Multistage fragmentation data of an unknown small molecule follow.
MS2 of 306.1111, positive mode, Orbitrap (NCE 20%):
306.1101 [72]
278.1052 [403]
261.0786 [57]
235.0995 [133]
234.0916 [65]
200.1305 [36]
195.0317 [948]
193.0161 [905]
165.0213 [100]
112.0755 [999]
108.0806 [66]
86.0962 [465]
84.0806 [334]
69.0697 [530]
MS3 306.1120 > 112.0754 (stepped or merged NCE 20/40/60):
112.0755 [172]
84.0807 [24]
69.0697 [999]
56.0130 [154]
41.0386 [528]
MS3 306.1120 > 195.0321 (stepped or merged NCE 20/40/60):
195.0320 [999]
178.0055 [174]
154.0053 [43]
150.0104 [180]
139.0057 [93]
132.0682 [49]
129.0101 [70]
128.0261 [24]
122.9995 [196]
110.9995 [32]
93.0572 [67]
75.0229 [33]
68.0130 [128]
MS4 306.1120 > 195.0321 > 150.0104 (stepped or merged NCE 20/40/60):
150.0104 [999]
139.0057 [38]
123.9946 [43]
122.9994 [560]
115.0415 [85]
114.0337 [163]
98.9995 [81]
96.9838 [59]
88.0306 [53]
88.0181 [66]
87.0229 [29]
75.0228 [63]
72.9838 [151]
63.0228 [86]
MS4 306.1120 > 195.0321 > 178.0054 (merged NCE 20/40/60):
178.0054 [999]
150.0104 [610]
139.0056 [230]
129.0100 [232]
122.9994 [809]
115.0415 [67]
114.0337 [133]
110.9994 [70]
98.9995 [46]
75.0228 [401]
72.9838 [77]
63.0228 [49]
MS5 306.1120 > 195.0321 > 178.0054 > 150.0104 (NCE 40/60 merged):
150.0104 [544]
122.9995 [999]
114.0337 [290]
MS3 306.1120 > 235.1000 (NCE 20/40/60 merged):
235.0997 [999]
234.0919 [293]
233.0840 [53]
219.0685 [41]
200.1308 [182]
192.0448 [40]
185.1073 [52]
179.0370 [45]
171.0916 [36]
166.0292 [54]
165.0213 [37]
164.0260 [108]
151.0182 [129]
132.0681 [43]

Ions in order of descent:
C14H17ClN5O+ -(C8H7ClN4)-> C6H10NO+
Adduct	[M+H]+
Formula	C14H16ClN5O
Smiles	Nc1c(C(=O)N2CCCCC2)nnn1-c1cccc(Cl)c1
